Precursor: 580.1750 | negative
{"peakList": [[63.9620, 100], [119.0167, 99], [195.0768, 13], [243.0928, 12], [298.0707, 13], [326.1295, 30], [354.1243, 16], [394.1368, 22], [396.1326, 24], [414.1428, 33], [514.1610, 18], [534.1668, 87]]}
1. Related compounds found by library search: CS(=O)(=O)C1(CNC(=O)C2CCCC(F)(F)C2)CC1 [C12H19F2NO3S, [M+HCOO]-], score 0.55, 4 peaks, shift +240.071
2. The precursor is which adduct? [M+HCOO]-
3. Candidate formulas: C23H29F4N3O5S (+0.7 ppm), C27H31ClFNO7 (-1.0 ppm), C22H28F3N3O9 (-1.8 ppm); 222 CHNOPSFCl formulas within 5 ppm
4. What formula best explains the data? C23H29F4N3O5S
5. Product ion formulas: 534.1668 C23H28F4N3O5S-, 119.0167 C4H7O2S-, 63.9620 O2S-
6. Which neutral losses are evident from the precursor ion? CH2O2 (formic acid from the adduct) to 534.1668
7. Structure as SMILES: C(F)(F)(F)C(NC(CS(=O)(=O)CC1CC1)C(=O)NC(CC)C(=O)C(=O)NC1CC1)c1ccc(F)cc1
8. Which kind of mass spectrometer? Orbitrap ID-X
9. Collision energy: merged NCE 15/20/60
